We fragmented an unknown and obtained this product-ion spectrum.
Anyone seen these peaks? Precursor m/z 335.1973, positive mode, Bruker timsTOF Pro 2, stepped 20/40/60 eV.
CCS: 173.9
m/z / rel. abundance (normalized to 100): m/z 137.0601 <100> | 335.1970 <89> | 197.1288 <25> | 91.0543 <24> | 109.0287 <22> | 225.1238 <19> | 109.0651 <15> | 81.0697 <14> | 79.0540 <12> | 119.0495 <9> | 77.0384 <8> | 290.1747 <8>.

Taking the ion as [M+H]+, the neutral mass is 335.1973 - 1.0073 = 334.1900 Da.
Only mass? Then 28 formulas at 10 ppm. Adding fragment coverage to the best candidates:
C11H26N8O2S +0.2 ppm, 97%
C18H26N2O4 +2.3 ppm, 100%
C12H27N6O3P +5.4 ppm, 97%
C18H26N2O4 (+2.3 ppm, RDBE 7) gives the best fit to the product ions.
Fragment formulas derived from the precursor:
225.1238 C11H17N2O3+, loss of C7H10O
197.1288 C10H17N2O2+, loss of C8H10O2
137.0601 C8H9O2+, loss of C10H18N2O2
109.0651 C7H9O+, loss of C11H18N2O3
109.0287 C6H5O2+, loss of C12H22N2O2
91.0543 C7H7+, loss of C11H20N2O4
81.0697 C6H9+, loss of C12H18N2O4
Record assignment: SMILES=CC(C)c1ccoc1C(=O)N1CCC(C2CCC(C(N)=O)O2)CC1; formula=C18H26N2O4
